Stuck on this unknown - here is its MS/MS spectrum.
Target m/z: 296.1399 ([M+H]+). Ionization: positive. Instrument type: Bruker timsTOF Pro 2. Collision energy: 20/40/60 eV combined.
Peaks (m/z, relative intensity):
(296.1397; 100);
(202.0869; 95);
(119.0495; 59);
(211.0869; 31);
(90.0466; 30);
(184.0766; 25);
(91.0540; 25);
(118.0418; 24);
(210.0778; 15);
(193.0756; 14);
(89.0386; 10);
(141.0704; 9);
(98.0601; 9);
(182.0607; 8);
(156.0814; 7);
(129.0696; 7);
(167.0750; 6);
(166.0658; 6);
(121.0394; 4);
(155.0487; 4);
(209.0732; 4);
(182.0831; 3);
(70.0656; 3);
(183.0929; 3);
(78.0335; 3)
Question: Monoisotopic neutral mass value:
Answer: 295.1321
Question: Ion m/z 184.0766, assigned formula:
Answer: C12H10NO+
Question: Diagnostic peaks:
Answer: 91.0540 = benzyl/tropylium
Question: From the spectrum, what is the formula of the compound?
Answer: C17H17N3O2
Question: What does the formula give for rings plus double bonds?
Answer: 11
Question: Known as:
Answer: 3-[(2-oxopyrrolidin-1-yl)methyl]-N-(pyridin-3-yl)benzamide
Question: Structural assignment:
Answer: O=C(Nc1cccnc1)c1cccc(CN2CCCC2=O)c1
